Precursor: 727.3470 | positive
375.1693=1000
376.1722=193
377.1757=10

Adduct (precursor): [2M+Na]+
Top-ranked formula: C21H24N2O3
Instrument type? Bruker timsTOF Pro 2
CE: 40 eV
Collision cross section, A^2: 260.6
